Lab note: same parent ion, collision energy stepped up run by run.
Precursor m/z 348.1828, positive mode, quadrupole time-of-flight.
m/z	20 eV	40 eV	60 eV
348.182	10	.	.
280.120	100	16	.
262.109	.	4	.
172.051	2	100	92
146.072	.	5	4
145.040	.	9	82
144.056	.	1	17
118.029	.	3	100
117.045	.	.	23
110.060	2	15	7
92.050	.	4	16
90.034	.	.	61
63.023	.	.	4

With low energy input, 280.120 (C15H14N5O+) is the prominent product ion; with high energy input, 118.029 (C7H4NO+) is.
1. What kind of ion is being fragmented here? [M+H]+
2. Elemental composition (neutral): C20H21N5O
3. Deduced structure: O=C(Nc1cccc(NC2CCCC2)c1)c1ccc(-n2cncn2)cc1
4. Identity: N-[3-(cyclopentylamino)phenyl]-4-(1H-1,2,4-triazol-1-yl)benzamide
